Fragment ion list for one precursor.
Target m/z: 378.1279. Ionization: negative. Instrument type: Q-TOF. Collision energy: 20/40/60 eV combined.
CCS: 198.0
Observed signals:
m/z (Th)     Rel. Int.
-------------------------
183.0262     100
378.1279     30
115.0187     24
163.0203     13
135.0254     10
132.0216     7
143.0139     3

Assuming [M-H]-, what neutral mass results? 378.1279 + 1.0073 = 379.1352 Da.
Candidates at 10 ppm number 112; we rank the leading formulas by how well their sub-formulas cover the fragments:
C13H17N9O5 -0.2 ppm, 100%
C18H19F2N3O4 +2.1 ppm, 100%
C14H21N9S2 -2.5 ppm, 100%
Both C18H19F2N3O4 and C13H17N9O5 account for the product ions equally. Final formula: C18H19F2N3O4 (+2.1 ppm, RDBE 10).
Annotated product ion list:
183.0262 C9H5F2O2-, loss of C9H13N3O2
163.0203 C9H4FO2-, loss of C9H14FN3O2
143.0139 C9H3O2-, loss of C9H15F2N3O2
135.0254 C8H4FO-, loss of C10H14FN3O3
115.0187 C8H3O-, loss of C10H15F2N3O3
Each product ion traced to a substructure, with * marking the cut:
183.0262 *c1cc2ccc(OC(F)F)cc2o1
143.0139 *C(=O)c1cc2ccc(*)cc2o1
115.0187 *c1ccc2cc(*)oc2c1
Formula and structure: C18H19F2N3O4; COCCn1nc(C)c(NC(=O)c2cc3ccc(OC(F)F)cc3o2)c1C
